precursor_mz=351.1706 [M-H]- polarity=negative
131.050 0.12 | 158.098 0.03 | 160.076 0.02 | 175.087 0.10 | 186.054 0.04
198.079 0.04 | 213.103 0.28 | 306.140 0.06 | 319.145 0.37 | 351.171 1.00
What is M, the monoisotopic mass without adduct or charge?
352.1787
Which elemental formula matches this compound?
C21H24N2O3
Assign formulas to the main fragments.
319.145 C20H19N2O2-, 213.103 C13H13N2O-, 198.079 C12H10N2O-, 186.054 C11H8NO2-, 175.087 C10H11N2O-, 131.050 C9H7O-
Which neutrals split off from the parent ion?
CH4O (methanol) to 319.145
Functional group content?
amide, methoxy, benzene ring, pyridine
Candidate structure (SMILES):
COCC1(NC(=O)c2ccc(C3CC3)nc2C)COc2ccccc2C1
Proposed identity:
6-cyclopropyl-N-[3-(methoxymethyl)-3,4-dihydro-2H-1-benzopyran-3-yl]-2-methylpyridine-3-carboxamide
MS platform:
Bruker timsTOF Pro 2
Which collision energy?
20/40/60 eV combined
Collision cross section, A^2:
191.7
